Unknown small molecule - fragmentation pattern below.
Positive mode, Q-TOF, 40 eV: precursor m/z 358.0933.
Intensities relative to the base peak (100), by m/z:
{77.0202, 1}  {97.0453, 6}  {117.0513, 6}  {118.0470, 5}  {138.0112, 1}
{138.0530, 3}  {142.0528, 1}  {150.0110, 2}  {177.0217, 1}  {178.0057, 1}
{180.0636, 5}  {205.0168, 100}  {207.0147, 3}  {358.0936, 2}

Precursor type [M+H]+; M(neutral) = 358.0933 - 1.0073 = 357.0860 Da.
Accurate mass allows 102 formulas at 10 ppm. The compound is C16H15ClF3N3O (+1.3 ppm, 9 rings plus double bonds).
Here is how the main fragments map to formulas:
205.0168 C10H6ClN2O+, loss of C6H10F3N
180.0636 C7H9F3NO+, loss of C9H7ClN2
118.0470 C5H6F2N+, loss of C11H10ClFN2O
117.0513 C6H7F2+, loss of C10H9ClFN3O
97.0453 C6H6F+, loss of C10H10ClF2N3O
Fragment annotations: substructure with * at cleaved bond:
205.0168 *C(=O)c1cnn(-c2cccc(Cl)c2)c1
180.0636 *C(=O)N1CCC(C(F)(F)F)CC1
Our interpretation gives 1-[1-(3-chlorophenyl)-1H-pyrazole-4-carbonyl]-4-(trifluoromethyl)piperidine (C16H15ClF3N3O): O=C(c1cnn(-c2cccc(Cl)c2)c1)N1CCC(C(F)(F)F)CC1
